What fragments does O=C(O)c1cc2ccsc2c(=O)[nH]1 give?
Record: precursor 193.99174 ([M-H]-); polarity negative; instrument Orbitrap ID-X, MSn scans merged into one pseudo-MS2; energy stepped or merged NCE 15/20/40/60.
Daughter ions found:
m/z = 150.00150, 122.00695, 120.99910, 94.99597, 193.99092, 90.03480, 57.97549, 49.00816, 81.97554
rel. int. = 100, 15, 8, 8, 5, 4, 3, 3, 2
